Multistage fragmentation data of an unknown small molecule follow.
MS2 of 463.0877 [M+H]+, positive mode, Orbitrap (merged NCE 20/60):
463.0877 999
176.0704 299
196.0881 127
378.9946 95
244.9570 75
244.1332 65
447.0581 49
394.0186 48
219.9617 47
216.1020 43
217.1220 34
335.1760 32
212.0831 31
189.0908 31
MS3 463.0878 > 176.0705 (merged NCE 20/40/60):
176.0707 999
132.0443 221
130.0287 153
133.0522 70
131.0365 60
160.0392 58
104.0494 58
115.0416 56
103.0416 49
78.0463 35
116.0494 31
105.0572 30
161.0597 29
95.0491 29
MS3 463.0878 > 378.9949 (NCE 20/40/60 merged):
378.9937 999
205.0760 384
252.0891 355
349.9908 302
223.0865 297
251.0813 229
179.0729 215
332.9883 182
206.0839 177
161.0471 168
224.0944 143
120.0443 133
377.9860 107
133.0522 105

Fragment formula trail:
C21H24IN2O2+ -(C11H14IN)-> C10H10NO2+
C21H24IN2O2+ -(C6H12)-> C15H12IN2O2+
Formula	C21H23IN2O2
Name	N-(6,7-dimethoxy-3,4-dihydrospiro[isoquinoline-3,1'-cyclopentane]-1(2H)-ylidene)-4-iodoaniline
Smiles	COc1cc2c(cc1OC)C(Nc1ccc(I)cc1)=NC1(CCCC1)C2
